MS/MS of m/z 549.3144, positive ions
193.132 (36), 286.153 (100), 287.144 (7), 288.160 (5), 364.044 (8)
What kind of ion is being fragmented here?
[2M+Na]+
Mass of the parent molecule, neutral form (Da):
263.1634
Composition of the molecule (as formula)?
C14H21N3O2
Anyone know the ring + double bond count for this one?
6
Predicted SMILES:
O=C(NC1CCCC1N1CCC(O)C1)c1ccc[nH]1
Which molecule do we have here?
N-[(1R,2S)-2-(3-hydroxypyrrolidin-1-yl)cyclopentyl]-1H-pyrrole-2-carboxamide
Instrument:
Bruker timsTOF Pro 2
CE:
60 eV
CCS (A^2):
225.2
